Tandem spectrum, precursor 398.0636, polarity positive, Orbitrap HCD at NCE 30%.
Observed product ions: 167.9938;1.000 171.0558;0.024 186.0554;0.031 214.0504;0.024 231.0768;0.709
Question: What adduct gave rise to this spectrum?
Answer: [M+H]+
Question: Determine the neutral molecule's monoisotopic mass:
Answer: 397.0555
Question: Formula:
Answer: C19H15N3O3S2
Question: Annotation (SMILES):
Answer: c1(C=C(C#N)C(N)=O)cc(CSc2nc3ccccc3s2)c(O)c(OC)c1
Question: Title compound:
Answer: Tyrphostin AG 825
